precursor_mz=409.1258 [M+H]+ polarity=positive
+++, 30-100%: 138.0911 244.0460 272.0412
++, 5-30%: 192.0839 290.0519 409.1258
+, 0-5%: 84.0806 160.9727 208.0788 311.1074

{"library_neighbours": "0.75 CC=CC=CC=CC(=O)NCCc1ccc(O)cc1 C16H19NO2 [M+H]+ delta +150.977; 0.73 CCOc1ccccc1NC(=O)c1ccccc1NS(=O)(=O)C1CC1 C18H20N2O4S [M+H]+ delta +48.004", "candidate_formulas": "C9H20ClF3N10OS (+0.6 ppm), C19H21F5O2S (+0.7 ppm), C11H17F5N6O5 (+1.1 ppm), C19H24N2O4S2 (+1.9 ppm), C15H24N2O9S (-4.2 ppm); 100 CHNOPSFCl formulas within 5 ppm", "formula": "C19H24N2O4S2", "fragments": "272.0412 C11H14NO3S2+, 244.0460 C10H14NO2S2+, 138.0911 C8H12NO+", "rdbe": "9", "smiles": "COc1ccc(NC(=O)C2CCCN(S(=O)(=O)c3ccc(C)s3)C2)cc1C", "instrument": "Orbitrap ID-X", "collision_energy": "20% (normalized)"}
